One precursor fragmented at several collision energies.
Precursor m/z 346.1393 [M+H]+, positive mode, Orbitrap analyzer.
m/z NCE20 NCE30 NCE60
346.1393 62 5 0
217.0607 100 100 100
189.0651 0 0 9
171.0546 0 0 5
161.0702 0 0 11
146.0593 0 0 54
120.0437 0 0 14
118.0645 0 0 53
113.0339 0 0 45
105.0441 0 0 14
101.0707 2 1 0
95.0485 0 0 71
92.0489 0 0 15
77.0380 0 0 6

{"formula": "C17H19N3O5", "smiles": "CC1(c2cccc(C(=O)N3CC4COCC(C3)O4)c2)NC(=O)NC1=O"}
